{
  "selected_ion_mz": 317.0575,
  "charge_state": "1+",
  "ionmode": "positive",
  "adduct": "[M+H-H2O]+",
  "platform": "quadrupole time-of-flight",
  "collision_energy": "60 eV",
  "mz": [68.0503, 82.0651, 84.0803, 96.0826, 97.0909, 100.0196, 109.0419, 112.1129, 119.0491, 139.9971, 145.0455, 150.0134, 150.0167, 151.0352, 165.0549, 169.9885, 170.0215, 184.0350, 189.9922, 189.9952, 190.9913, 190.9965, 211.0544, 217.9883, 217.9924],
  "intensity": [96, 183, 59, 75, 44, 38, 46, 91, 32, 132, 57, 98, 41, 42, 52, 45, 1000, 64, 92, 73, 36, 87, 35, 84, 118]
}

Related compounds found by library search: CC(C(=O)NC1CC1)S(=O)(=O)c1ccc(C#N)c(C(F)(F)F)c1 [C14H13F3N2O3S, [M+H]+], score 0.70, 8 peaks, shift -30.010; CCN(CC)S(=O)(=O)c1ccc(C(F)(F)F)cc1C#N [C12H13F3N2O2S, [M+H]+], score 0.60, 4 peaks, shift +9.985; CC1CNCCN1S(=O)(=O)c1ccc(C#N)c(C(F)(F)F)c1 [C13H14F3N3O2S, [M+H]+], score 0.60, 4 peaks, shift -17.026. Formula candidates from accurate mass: C15H11FN2O6 (+2.0 ppm), C13H13F3N2O3S (+2.7 ppm), C15H20ClFOS2 (-6.1 ppm); 107 CHNOPSFCl formulas within 10 ppm. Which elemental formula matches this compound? C13H13F3N2O3S. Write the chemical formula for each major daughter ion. 189.9922 C7H3F3NS+; 170.0215 C8H3F3N+; 150.0134 C8H2F2N+; 82.0651 C5H8N+; 68.0503 C4H6N+. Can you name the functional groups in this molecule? alcohol; nitrile; sulfonamide; benzene ring; trifluoromethyl. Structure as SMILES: CN(C1(CO)CC1)S(=O)(=O)c1ccc(C(F)(F)F)cc1C#N.
